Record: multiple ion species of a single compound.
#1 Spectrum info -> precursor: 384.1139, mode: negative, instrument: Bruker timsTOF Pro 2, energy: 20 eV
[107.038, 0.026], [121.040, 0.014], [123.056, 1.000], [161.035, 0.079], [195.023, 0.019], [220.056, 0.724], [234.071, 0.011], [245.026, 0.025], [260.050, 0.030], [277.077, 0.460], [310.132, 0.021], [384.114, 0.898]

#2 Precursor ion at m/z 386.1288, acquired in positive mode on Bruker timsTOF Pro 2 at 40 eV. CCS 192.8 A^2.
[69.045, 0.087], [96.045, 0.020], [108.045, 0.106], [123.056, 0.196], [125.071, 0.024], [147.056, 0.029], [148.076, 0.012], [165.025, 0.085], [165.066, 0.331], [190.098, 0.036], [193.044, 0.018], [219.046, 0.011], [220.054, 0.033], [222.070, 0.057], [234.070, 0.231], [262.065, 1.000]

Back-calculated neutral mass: 385.1212 from 384.1139 as [M-H]-; 385.1215 from 386.1288 as [M+H]+.
Chemical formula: C18H19N5O3S. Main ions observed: from the [M-H]- precursor, 277.077 C12H13N4O2S-; 260.050 C12H10N3O2S-; 220.056 C10H10N3OS-; 123.056 C6H7N2O-. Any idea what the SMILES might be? COc1ccc(-n2c(C)nnc2SCC(=O)NCc2ncccc2O)cc1.
